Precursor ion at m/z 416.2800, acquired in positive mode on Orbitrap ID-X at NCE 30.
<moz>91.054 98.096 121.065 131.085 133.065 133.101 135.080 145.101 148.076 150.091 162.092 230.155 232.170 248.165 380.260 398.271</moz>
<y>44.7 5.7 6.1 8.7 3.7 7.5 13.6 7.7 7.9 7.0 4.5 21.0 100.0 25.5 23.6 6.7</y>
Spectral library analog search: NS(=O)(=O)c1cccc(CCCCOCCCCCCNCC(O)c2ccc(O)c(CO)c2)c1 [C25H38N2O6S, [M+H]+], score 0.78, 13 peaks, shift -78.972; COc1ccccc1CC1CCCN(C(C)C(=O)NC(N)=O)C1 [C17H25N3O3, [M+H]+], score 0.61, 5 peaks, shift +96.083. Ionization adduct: [M+H]+. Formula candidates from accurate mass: C20H40F3NO2S (-1.1 ppm), C25H37NO4 (+1.1 ppm), C18H34FN7O3 (+4.8 ppm); 19 CHNOPSFCl formulas within 5 ppm. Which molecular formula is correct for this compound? C25H37NO4. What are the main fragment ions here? 380.260 C25H34NO2+, 248.165 C15H22NO2+, 232.170 C15H22NO+, 230.155 C15H20NO+, 91.054 C7H7+. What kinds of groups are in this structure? phenol, alcohol, secondary amine, benzene ring. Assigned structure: OCc1cc(C(O)CNCCCCCCOCCCCc2ccccc2)ccc1O. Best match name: salmeterol.
